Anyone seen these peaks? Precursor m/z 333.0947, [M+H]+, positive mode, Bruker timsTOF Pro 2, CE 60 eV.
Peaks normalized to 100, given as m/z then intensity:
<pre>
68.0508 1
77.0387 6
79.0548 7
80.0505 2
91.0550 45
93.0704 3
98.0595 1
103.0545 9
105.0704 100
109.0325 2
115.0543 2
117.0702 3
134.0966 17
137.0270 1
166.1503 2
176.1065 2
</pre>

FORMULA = C13H20N2O4S2
FRAGMENTS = 91.0550 C7H7+, 79.0548 C6H7+, 77.0387 C6H5+
NAME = N-(1-methanesulfonylpiperidin-4-yl)-1-phenylmethanesulfonamide
SMILES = CS(=O)(=O)N1CCC(NS(=O)(=O)Cc2ccccc2)CC1
